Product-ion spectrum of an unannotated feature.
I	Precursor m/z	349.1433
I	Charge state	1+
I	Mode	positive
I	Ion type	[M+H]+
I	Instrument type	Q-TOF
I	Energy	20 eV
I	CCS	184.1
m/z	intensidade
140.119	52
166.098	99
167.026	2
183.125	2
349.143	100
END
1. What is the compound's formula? C17H21ClN4O2
2. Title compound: 1-(8-chloro-3,4-dihydro-2H-1-benzopyran-4-yl)-3-(1-methyl-3-propyl-1H-pyrazol-5-yl)urea
3. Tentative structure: CCCc1cc(NC(=O)NC2CCOc3c(Cl)cccc32)n(C)n1
